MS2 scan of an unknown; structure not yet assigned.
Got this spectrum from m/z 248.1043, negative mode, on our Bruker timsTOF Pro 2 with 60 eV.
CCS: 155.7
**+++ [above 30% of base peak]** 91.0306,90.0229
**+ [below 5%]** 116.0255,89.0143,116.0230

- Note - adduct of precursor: [M-H]-
- Exact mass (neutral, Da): 249.1113
- Determine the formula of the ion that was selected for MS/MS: C12H14N3O3-
- What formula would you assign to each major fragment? 116.0255 C6H2N3-; 91.0306 C5H3N2-; 90.0229 C5H2N2-
- What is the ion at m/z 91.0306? C5H3N2-
- What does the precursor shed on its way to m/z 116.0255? C6H12O3
- Predicted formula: C12H15N3O3
- Calculate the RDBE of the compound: 7
- What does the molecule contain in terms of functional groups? amide; alcohol; nitrile; morpholine
- What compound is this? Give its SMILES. CC1CN(C(=O)c2cc(C#N)c[nH]2)CC(CO)O1
